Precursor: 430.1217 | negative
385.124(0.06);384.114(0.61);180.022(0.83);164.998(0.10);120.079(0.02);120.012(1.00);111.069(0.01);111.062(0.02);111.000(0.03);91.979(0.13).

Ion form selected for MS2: [M+HCOO]-. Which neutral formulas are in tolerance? C17H24ClN3O3S (+2.1 ppm), C15H26ClF2N3S2 (+2.7 ppm), C12H24N3O9P (-3.9 ppm), C16H21F2N5S2 (+7.4 ppm); 122 CHNOPSFCl formulas within 10 ppm. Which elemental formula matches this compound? C17H24ClN3O3S. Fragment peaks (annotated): 385.124 C17H24ClN3O3S-; 384.114 C17H23ClN3O3S-; 180.022 C9H7ClNO-; 120.012 C3H6NO2S-; 91.979 CH2NO2S-. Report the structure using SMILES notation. CC(NC(=O)N1CCC(N2CCCS2(=O)=O)CC1)c1ccc(Cl)cc1. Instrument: Bruker timsTOF Pro 2. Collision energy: 40 eV. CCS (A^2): 194.3.
